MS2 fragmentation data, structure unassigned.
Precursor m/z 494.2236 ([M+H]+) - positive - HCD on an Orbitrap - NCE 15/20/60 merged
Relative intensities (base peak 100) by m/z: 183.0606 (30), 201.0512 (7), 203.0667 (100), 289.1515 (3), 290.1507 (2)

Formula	C28H29F2N3O3
Smiles	N1(C(=O)NC(Cc2ccccc2)C(=O)OC)CCN(C(c2ccc(F)cc2)c2ccc(F)cc2)CC1
